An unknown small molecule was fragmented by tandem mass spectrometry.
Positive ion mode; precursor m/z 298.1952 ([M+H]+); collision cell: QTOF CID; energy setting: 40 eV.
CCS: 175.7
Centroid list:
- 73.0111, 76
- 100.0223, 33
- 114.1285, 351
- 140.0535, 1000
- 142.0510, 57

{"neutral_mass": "297.1875", "formula": "C15H27N3OS", "rdbe": "4", "groups": "amide, secondary amine, thiazole", "smiles": "CNC(CC(C)(C)C)C(=O)NC(C)(C)c1ncc(C)s1", "name": "4,4-dimethyl-N-[2-(5-methyl-1,3-thiazol-2-yl)propan-2-yl]-2-(methylamino)pentanamide"}
